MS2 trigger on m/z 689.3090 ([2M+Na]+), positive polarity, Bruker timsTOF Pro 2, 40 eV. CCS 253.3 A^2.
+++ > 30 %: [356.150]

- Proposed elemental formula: C16H20FN5O2
- Inferred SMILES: Cn1nc(C)c(NC(=O)CNC(=O)NCc2ccc(F)cc2)c1C
- Identity: 2-({[(4-fluorophenyl)methyl]carbamoyl}amino)-N-(1,3,5-trimethyl-1H-pyrazol-4-yl)acetamide
